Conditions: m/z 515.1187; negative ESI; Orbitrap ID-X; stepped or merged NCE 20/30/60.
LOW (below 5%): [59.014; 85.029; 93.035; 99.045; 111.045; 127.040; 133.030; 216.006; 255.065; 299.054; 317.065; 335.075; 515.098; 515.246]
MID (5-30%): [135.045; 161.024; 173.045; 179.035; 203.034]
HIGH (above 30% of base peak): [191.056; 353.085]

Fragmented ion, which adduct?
[M-H]-
Neutral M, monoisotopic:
516.1268
Possible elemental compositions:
C14H28F3N4O9PS (-1.3 ppm), C25H24O12 (-1.5 ppm), C19H29ClO14 (+2.7 ppm); 282 CHNOPSFCl formulas within 5 ppm
Give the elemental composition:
C25H24O12
Identify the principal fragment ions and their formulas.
191.056 C7H11O6-, 179.035 C9H7O4-, 135.045 C8H7O2-
Proposed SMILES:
O=C(C=Cc1ccc(O)c(O)c1)OC1CC(OC(=O)C=Cc2ccc(O)c(O)c2)(C(=O)O)CC(O)C1O
Which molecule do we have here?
Cynarin
Documented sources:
Echinacea angustifolia, Cynara cardunculus, among others
